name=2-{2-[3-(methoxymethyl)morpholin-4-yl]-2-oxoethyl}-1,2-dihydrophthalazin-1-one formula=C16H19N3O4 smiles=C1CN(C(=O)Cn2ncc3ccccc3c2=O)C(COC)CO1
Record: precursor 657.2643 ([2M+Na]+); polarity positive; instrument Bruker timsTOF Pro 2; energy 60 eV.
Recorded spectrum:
strong (>30%): 340.1276 [C16H19N3NaO4+]
medium (5-30%): 288.1350 [C15H18N3O3+]
